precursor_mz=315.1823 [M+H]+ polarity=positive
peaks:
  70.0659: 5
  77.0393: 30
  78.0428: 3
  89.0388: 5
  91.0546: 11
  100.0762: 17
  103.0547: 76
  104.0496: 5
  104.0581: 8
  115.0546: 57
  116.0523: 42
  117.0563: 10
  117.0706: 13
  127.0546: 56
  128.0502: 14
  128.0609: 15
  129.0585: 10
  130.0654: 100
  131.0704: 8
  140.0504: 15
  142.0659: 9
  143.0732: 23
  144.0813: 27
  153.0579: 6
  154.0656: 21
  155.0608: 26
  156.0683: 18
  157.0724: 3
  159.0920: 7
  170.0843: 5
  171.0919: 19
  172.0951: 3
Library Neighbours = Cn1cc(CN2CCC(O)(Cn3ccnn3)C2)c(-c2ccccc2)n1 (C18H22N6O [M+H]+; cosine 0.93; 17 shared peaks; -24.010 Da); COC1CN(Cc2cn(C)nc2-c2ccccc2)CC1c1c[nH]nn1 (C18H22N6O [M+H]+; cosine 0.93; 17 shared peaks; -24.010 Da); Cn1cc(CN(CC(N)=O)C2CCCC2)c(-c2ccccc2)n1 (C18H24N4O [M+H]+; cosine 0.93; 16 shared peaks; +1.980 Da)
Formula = C17H22N4O2
Precursor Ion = C17H23N4O2+
Fragments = 171.0919 C11H11N2+, 156.0683 C10H8N2+, 155.0608 C10H7N2+, 154.0656 C11H8N+, 77.0393 C6H5+
Diagnostic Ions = 100.0762 = methylene-morpholinium, 77.0393 = phenyl
Smiles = CN1CCOC(C(=O)NCc2cn(C)nc2-c2ccccc2)C1
Instrument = Bruker timsTOF Pro 2
Collision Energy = 60 eV
Ccs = 174.8
